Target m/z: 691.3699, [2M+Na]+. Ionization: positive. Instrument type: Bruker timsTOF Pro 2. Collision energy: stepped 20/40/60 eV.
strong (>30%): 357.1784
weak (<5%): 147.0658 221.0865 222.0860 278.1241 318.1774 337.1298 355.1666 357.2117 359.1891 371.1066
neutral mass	334.1893
formula	C18H26N2O4
fragments	357.1784 C18H26N2NaO4+
smiles	CCOc1ccc(NC(=O)CCCC2CCOCC2)c(C(N)=O)c1
